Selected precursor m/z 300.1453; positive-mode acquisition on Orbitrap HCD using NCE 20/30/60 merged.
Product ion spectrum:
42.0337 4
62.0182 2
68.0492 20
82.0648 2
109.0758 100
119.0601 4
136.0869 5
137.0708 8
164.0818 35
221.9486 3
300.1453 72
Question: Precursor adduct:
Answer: [M+H]+
Question: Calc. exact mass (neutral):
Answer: 299.1382
Question: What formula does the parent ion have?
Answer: C15H18N5O2+
Question: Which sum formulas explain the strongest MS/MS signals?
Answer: 164.0818 C8H10N3O+; 137.0708 C7H9N2O+; 136.0869 C7H10N3+; 119.0601 C7H7N2+; 109.0758 C6H9N2+; 42.0337 C2H4N+
Question: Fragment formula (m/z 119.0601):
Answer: C7H7N2+
Question: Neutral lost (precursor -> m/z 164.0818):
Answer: C7H8N2O
Question: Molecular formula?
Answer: C15H17N5O2
Question: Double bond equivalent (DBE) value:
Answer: 10
Question: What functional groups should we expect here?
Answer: amide; furan; pyrazole
Question: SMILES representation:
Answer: Cc1nn(C)cc1CC(=O)Nc1cn(C)nc1-c1ccco1
Question: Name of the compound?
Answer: 2-(1,3-dimethyl-1H-pyrazol-4-yl)-N-[3-(furan-2-yl)-1-methyl-1H-pyrazol-4-yl]acetamide
